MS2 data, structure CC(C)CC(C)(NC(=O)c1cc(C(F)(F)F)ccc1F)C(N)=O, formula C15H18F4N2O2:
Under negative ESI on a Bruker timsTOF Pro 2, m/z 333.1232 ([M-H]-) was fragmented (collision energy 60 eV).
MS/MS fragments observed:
92.996 <0.33> / 111.021 <0.03> / 112.029 <0.03> / 143.011 <1.00> / 163.017 <0.08>
